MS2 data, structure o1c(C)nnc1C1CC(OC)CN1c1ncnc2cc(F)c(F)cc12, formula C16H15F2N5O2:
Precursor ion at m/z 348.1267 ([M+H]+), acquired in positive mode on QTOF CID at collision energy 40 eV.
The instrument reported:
strong (>30%): 238.0793 [C11H10F2N3O+] 206.0532 [C10H6F2N3+] 223.0558
medium (5-30%): 194.0534 [C9H6F2N3+] 211.0688 196.0449 232.0685 [C12H8F2N3+] 165.0780 208.0327 122.0721 264.0954 [C13H12F2N3O+] 348.1280 [C16H16F2N5O2+] 166.0344 167.0423 [C8H5F2N2+]
weak (<5%): 220.0692 [C11H8F2N3+]
